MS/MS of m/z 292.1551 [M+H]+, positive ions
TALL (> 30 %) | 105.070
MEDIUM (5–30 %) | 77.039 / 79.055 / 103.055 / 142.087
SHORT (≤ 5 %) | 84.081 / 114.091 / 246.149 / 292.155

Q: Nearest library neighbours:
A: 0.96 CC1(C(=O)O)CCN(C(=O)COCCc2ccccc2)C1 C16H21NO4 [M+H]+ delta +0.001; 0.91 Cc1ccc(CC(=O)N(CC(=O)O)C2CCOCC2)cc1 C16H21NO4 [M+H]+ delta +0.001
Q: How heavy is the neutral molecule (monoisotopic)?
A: 291.1471
Q: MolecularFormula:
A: C16H21NO4
Q: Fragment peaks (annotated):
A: 142.087 C7H12NO2+, 105.070 C8H9+, 103.055 C8H7+, 84.081 C5H10N+, 79.055 C6H7+, 77.039 C6H5+
Q: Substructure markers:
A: 84.081 = tetrahydropyridinium (piperidine type), 77.039 = phenyl
Q: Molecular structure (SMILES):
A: O=C(O)C1CCCCN1C(=O)COCCc1ccccc1
Q: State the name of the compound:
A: 1-[2-(2-phenylethoxy)acetyl]piperidine-2-carboxylic acid
Q: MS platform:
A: Bruker timsTOF Pro 2
Q: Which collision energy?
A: stepped 20/40/60 eV
Q: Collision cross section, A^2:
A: 166.4
